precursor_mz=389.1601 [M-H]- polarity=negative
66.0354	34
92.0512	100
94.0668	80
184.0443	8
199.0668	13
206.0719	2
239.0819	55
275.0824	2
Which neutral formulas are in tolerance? C20H21F3N4O (+1.6 ppm), C10H28ClN8O4P (+3.6 ppm), C21H30Cl2F2 (-4.8 ppm); 111 CHNOPSFCl formulas within 10 ppm. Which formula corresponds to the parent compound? C20H21F3N4O. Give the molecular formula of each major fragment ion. 239.0819 C12H10F3N2-; 199.0668 C12H8FN2-; 94.0668 C6H8N-; 66.0354 C4H4N-. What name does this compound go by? 1-cyano-N-{[4-(3,5-dimethyl-1H-pyrazol-1-yl)-2-(trifluoromethyl)phenyl]methyl}cyclopentane-1-carboxamide. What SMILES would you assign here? Cc1cc(C)n(-c2ccc(CNC(=O)C3(C#N)CCCC3)c(C(F)(F)F)c2)n1. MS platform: Bruker timsTOF Pro 2. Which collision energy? 60 eV. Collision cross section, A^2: 201.3.
